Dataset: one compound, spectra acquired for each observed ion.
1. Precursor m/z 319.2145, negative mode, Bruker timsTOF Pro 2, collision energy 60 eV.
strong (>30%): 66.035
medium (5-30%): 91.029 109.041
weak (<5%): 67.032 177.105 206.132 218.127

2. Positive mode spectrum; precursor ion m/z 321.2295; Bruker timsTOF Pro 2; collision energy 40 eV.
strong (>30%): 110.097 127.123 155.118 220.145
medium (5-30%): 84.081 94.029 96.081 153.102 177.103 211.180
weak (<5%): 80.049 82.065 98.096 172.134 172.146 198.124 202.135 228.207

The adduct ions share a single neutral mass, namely 320.2218 from 319.2145 as [M-H]-; 320.2222 from 321.2295 as [M+H]+.
formula: C17H28N4O2
fragments: from the [M+H]+ precursor, 220.145 C12H18N3O+; 155.118 C8H15N2O+; 127.123 C7H15N2+; 110.097 C7H12N+; 94.029 C5H4NO+
smiles: CC(C)(C)NC(=O)CN1CCC(CNC(=O)c2ccc[nH]2)CC1
